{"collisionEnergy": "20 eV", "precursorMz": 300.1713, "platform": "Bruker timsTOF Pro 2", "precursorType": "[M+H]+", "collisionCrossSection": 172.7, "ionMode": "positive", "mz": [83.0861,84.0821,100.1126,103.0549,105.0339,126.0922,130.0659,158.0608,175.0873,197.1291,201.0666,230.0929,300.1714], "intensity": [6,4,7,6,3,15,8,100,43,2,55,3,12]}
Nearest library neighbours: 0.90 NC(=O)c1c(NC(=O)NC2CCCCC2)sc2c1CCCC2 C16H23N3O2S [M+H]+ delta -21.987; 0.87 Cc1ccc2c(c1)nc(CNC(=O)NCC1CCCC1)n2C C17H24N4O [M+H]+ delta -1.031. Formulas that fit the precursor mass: C17H21N3O2 (+2.2 ppm), C9H25N5O4S (+4.3 ppm), C12H21F4N3O (+6.5 ppm); 22 CHNOPSFCl formulas within 10 ppm. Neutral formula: C17H21N3O2. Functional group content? urea, benzene ring. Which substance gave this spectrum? N-[(2-phenyl-1,3-oxazol-4-yl)methyl]-2-(propan-2-yl)azetidine-1-carboxamide. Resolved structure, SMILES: CC(C)C1CCN1C(=O)NCc1coc(-c2ccccc2)n1.
